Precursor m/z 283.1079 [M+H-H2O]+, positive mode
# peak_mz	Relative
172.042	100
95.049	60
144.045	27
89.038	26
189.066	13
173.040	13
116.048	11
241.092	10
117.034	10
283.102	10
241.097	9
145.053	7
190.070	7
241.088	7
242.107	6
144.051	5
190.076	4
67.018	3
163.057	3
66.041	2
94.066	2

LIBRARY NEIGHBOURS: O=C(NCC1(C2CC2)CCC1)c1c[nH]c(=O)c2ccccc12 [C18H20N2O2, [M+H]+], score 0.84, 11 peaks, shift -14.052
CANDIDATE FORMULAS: C16H16N2O4 (+0.6 ppm), C11H17ClN6O2 (+3.5 ppm), C7H15F3N8S (+6.5 ppm), C10H18F2N2O6 (-7.0 ppm), C9H21FN4O2S2 (+7.3 ppm); 43 CHNOPSFCl formulas within 10 ppm
FORMULA: C16H16N2O4
SMILES: O=C(O)CC1(NC(=O)c2cccc(-c3cnco3)c2)CCC1
INSTRUMENT: Bruker timsTOF Pro 2
COLLISION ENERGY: stepped 20/40/60 eV
CCS: 168.0
